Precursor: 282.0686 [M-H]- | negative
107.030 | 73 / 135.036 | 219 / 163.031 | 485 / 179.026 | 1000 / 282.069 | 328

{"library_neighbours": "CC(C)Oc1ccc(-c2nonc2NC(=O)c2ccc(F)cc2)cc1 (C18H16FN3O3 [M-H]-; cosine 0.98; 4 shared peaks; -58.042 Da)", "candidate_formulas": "C15H10FN3O2 (+0.6 ppm), C10H19ClNO4P (+6.5 ppm), C8H15F2N5S2 (+7.7 ppm); 34 CHNOPSFCl formulas within 10 ppm", "formula": "C15H10FN3O2", "fragments": "107.030 C7H4F-", "smiles": "c1(C(=O)Nc2nonc2-c2ccccc2)cccc(F)c1", "instrument": "Bruker timsTOF Pro 2", "collision_energy": "20 eV", "ccs": "160.6"}
